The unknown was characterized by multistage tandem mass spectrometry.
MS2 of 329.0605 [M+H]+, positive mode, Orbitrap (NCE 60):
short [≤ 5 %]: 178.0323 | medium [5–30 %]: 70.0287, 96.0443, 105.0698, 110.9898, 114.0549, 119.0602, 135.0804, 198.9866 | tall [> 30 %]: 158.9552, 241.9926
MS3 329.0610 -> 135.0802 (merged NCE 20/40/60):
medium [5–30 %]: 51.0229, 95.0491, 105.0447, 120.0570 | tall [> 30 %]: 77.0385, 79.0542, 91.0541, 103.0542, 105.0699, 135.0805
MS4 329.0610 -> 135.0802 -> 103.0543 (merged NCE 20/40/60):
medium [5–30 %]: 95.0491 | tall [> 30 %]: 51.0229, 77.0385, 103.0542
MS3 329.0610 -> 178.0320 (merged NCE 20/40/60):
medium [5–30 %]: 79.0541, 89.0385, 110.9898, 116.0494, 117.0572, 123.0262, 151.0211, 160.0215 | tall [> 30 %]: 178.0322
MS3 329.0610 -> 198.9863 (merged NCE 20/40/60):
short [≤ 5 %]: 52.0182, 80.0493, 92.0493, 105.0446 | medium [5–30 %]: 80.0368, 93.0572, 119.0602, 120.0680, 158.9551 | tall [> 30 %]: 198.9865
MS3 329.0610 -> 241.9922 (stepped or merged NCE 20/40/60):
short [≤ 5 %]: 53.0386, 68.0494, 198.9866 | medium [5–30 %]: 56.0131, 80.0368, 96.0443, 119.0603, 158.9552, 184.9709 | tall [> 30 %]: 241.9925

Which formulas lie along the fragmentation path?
C12H18BrN4O2+ -(C5H10N2O2)-> C7H8BrN2+
C12H18BrN4O2+ -(C4H9NO)-> C8H9BrN3O+
Formula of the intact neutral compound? C12H17BrN4O2
Annotated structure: O=C(N1CCOCC1)N1CC(Cn2cc(Br)cn2)C1
